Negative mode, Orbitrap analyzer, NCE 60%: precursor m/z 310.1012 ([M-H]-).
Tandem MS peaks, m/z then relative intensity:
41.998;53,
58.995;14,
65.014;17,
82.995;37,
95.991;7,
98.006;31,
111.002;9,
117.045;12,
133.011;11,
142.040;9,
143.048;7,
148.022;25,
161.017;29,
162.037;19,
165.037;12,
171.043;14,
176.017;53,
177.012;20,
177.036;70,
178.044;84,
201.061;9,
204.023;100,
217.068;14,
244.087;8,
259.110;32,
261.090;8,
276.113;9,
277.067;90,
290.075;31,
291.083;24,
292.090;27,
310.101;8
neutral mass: 311.1092
precursor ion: C17H16N3OS-
fragments: 277.067 C16H11N3S-; 204.023 C9H6N3OS-; 178.044 C8H8N3S-
diagnostic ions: 41.998 = cyanate
formula: C17H17N3OS
rdbe: 11
groups: amide; benzene ring; thiophene; pyrazole
smiles: CCc1ccc(C(=O)Nc2cc(-c3ccn[nH]3)sc2C)cc1
name: 4-ETHYL-N-[2-METHYL-5-(1H-PYRAZOL-5-YL)THIOPHEN-3-YL]BENZAMIDE
